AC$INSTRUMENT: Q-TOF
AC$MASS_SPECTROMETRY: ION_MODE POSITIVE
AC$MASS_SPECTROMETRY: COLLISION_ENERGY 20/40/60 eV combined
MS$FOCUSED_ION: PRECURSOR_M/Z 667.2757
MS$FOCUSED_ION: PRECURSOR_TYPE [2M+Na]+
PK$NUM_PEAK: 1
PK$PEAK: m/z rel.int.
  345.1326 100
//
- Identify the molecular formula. C18H18N4O2
